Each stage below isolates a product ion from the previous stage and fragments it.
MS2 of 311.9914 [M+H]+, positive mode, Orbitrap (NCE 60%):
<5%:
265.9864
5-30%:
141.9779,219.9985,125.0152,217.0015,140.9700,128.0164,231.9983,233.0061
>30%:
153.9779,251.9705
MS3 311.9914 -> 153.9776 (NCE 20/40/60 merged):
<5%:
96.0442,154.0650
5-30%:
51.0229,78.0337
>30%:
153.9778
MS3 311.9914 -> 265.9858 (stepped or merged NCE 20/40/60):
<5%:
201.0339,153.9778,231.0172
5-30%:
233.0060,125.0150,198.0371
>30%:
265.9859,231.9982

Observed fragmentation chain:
C13H11ClNO2S2+ -(C7H7ClO2)-> C6H4NS2+
C13H11ClNO2S2+ -(CH2O2)-> C12H9ClNS2+
{"formula": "C13H10ClNO2S2", "smiles": "O=C(O)CSc1cccnc1Sc1ccc(Cl)cc1"}
